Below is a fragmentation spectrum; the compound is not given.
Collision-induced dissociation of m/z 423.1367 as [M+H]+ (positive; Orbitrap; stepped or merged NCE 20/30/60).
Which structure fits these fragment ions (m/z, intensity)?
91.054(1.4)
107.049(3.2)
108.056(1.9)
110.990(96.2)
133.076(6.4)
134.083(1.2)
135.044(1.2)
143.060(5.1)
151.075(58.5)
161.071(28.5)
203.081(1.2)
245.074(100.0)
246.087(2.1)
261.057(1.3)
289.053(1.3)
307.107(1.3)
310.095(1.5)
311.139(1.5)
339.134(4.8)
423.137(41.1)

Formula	C23H22N2O4S
Smiles	COc1ccc(CC(=O)Nc2ccc3c(c2)N(C(=O)c2cccs2)CC3)cc1OC
